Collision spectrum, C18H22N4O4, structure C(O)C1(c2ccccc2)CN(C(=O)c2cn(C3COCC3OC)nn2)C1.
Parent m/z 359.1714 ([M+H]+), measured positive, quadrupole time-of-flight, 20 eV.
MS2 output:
intense at m/z 164.107, 273.124, 331.166, 359.172.
moderate at m/z 91.055, 117.070, 129.070, 146.097, 170.081, 186.076, 217.134, 231.113.
CCS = 188.6
